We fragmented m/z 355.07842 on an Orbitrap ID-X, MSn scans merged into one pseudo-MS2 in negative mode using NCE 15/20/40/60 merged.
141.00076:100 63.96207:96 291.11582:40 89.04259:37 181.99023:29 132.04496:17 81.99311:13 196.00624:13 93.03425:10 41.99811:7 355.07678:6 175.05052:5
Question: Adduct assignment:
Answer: [M-H]-
Question: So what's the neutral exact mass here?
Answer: 356.0864
Question: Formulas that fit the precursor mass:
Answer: C13H22FO6PS (-0.5 ppm), C10H18ClF5N4S (-1.1 ppm), C15H20N2O4S2 (-2.1 ppm); 60 CHNOPSFCl formulas within 5 ppm
Question: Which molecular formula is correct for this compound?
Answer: C15H20N2O4S2
Question: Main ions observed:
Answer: 291.11582 C15H19N2O2S-; 141.00076 C6H5O2S-; 63.96207 O2S-
Question: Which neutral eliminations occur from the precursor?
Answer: O2S (sulfur dioxide) to 291.11582
Question: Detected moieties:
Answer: amide, lactam, sulfonamide, thioether, benzene ring
Question: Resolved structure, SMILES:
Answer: CC(C)(C)SCCNC(=O)CN1C(=O)c2ccccc2S1(=O)=O
